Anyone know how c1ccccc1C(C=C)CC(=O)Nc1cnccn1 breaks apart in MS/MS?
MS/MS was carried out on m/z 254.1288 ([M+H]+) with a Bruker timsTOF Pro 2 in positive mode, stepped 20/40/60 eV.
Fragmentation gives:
69.045 <7> 79.029 <8> 91.054 <19> 96.056 <100> 115.055 <23> 117.070 <28> 122.035 <8> 131.086 <5> 159.081 <12> 254.129 <21>
